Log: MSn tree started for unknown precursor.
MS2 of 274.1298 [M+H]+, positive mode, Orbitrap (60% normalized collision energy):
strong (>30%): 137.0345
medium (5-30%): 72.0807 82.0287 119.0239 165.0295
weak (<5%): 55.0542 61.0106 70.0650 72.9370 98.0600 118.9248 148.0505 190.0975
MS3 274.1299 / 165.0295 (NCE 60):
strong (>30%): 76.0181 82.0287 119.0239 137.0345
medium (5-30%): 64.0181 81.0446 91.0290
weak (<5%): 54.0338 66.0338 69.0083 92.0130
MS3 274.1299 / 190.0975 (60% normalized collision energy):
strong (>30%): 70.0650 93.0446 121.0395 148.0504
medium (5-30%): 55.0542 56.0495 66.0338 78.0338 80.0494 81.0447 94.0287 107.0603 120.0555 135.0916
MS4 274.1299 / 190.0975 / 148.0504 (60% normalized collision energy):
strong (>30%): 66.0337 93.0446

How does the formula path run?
C13H16N5O2+, minus C3H4N2O gives C10H12N3O+, minus C3H6 gives C7H6N3O+
Molecular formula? C13H15N5O2. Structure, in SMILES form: Cc1noc(-c2ccc(NC(=O)N3CCCC3)cn2)n1.
